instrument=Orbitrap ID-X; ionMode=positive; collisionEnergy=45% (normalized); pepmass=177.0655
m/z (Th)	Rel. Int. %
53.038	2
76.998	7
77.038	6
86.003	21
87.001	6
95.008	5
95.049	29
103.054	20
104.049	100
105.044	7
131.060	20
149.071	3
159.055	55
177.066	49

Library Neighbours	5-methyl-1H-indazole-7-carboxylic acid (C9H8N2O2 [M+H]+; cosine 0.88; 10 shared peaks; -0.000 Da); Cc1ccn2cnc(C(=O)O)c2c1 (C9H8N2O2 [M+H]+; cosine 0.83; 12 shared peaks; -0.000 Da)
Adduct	[M+H]+
Formula	C9H8N2O2
Fragments	159.055 C9H7N2O+; 131.060 C8H7N2+; 77.038 C6H5+
Rdbe	7
Groups	carboxylic acid, benzene ring, pyrazole
Smiles	Cc1ccc2[nH]nc(C(=O)O)c2c1
